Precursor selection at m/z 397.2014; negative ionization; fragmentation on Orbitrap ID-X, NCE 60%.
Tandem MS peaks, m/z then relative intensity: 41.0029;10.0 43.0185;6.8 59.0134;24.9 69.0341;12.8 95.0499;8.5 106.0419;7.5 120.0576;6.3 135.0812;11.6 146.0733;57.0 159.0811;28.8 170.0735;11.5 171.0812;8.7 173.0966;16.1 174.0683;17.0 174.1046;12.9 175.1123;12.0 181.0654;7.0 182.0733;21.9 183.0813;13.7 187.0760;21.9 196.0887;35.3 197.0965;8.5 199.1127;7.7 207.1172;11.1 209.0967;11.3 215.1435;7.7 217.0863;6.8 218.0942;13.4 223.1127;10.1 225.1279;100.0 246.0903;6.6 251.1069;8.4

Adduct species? [M-H]-
Anyone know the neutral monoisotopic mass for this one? 398.2093
Proposed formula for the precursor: C24H29O5-
Fragmentation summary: 225.1279 C16H17O-, 196.0887 C14H12O-, 187.0760 C12H11O2-, 182.0733 C13H10O-, 174.0683 C11H10O2-, 159.0811 C11H11O-, 146.0733 C10H10O-, 59.0134 C2H3O2-
Formula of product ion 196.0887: C14H12O-
Determine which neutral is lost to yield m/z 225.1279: C8H12O4
Is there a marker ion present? 59.0134 = acetate or sugar cross-ring ion
Write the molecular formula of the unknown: C24H30O5
In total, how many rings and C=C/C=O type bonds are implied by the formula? 10
Assign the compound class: Lipids and lipid-like molecules > Fatty Acyls > Fatty alcohols
Functional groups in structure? carboxylic acid, alcohol, benzene ring, alkyne
Propose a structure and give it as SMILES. CC#CCC(C)C(O)C=CC1C(O)CC2Oc3c(CCCC(=O)O)cccc3C21
Exam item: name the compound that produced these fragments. beraprost
